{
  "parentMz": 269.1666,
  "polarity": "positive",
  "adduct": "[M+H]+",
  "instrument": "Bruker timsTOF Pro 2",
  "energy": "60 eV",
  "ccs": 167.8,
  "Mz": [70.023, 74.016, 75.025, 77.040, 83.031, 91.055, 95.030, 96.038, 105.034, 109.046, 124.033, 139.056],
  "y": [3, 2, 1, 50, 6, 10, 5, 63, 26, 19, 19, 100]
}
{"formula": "C14H21FN2O2", "smiles": "COc1ccc(CN2CCN(CCO)CC2)cc1F"}
